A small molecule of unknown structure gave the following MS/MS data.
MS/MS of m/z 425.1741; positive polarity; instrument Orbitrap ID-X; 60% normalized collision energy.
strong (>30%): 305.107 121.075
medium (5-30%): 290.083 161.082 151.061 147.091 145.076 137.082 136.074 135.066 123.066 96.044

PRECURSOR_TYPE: [M+H]+. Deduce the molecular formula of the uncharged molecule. C21H24N6O2S. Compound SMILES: CCc1ccc(S(=O)(=O)c2cnc(N3CCN(c4ccccn4)CC3)nc2N)cc1. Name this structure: 5-(4-ETHYLBENZENESULFONYL)-2-[4-(PYRIDIN-2-YL)PIPERAZIN-1-YL]PYRIMIDIN-4-AMINE.
